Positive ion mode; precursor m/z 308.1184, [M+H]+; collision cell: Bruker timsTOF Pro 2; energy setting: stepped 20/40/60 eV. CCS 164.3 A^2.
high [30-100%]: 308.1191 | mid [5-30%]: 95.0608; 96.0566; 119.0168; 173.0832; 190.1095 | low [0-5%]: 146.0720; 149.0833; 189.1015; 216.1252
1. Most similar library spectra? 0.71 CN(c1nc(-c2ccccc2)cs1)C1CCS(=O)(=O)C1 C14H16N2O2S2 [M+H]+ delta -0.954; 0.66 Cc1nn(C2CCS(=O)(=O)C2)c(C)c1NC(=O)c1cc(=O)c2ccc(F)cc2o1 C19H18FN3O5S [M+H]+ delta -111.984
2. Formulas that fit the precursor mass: C8H20F3N5S2 (-0.3 ppm), C8H12F3N9O (-1.8 ppm), C10H15F6N3O (-2.6 ppm), C13H17N5O2S (+2.7 ppm), C12H19ClFN3O3 (+4.0 ppm); 41 CHNOPSFCl formulas within 10 ppm
3. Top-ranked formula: C13H17N5O2S
4. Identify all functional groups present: sulfone; pyrazole; pyrimidine
5. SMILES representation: Cc1nn(C2CCS(=O)(=O)C2)c(C)c1Nc1ncccn1
